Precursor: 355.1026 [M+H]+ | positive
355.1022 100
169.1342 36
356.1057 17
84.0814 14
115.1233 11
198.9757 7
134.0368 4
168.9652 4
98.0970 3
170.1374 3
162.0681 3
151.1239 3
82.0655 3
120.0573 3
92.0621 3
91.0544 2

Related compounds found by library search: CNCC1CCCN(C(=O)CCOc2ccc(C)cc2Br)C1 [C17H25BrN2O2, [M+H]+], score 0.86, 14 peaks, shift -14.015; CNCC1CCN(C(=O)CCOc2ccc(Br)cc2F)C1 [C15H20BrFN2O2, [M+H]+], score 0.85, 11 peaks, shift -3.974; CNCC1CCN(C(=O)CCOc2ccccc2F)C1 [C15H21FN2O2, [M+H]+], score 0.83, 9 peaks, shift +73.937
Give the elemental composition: C16H23BrN2O2
Any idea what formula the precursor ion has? C16H24BrN2O2+
Q: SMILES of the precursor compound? CNCC1CCN(C(=O)CCOc2ccc(C)cc2Br)C1
Which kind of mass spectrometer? Bruker timsTOF Pro 2
Energy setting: 20/40/60 eV combined
